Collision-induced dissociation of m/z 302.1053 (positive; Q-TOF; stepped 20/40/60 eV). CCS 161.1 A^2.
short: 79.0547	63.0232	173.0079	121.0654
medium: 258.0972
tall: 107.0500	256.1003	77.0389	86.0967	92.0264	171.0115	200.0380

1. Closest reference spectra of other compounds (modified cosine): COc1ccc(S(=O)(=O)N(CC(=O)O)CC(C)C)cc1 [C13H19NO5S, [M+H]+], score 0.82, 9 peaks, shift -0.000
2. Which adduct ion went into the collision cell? [M+H]+
3. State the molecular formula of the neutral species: C13H19NO5S
4. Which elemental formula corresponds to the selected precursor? C13H20NO5S+
5. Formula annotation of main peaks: 256.1003 C12H18NO3S+; 200.0380 C8H10NO3S+; 171.0115 C7H7O3S+; 107.0500 C7H7O+; 92.0264 C6H4O+; 86.0967 C5H12N+; 79.0547 C6H7+; 77.0389 C6H5+
6. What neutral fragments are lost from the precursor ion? CH2O2 (formic acid (or H2O + CO)) to 256.1003
7. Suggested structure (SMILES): COc1cccc(S(=O)(=O)N(CC(=O)O)CC(C)C)c1
8. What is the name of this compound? 2-[N-(2-methylpropyl)-3-methoxybenzenesulfonamido]acetic acid
